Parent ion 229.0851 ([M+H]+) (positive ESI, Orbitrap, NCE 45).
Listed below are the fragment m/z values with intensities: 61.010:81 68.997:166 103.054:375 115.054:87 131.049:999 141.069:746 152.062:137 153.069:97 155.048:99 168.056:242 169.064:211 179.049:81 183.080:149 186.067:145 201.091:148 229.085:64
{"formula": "C14H12O3", "smiles": "COc1cc(C=Cc2ccccc2)oc(=O)c1", "name": "Desmethoxyyangonin"}
